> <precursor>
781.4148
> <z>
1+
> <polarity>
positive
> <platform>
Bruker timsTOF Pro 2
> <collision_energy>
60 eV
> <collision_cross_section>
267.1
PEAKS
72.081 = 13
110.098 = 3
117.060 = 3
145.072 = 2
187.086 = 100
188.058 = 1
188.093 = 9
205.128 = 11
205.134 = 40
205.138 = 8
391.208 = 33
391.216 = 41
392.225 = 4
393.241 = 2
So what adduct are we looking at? [2M+H]+. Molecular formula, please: C23H26N4O2. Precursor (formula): C46H53N8O4+. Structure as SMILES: CCN(C(=O)CCc1nc2c(C)cccc2[nH]1)C1CCN(c2ccccc2)C1=O.
